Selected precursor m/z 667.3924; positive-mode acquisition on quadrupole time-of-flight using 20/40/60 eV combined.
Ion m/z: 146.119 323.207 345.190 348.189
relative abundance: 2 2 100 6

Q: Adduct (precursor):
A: [2M+Na]+
Q: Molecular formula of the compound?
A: C16H26N4O3
Q: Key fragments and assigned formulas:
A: 345.190 C16H26N4NaO3+
Q: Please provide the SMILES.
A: CC(C)(C)c1ncc(NC(=O)NCC2(CCO)CCOC2)cn1
